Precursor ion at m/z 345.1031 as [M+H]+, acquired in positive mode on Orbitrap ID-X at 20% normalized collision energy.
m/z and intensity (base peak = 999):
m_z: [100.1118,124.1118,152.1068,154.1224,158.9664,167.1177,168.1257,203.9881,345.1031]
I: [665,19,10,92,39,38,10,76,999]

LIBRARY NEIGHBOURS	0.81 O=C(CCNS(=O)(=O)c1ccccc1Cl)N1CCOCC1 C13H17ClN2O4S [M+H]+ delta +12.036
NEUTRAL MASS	344.0961
CANDIDATE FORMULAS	C15H21ClN2O3S (-0.9 ppm), C18H17ClF4 (+1.0 ppm), C10H22Cl2N6OS (+1.6 ppm); 47 CHNOPSFCl formulas within 5 ppm
FORMULA	C15H21ClN2O3S
SMILES	CC1CCN(C(=O)CCNS(=O)(=O)c2ccc(Cl)cc2)CC1
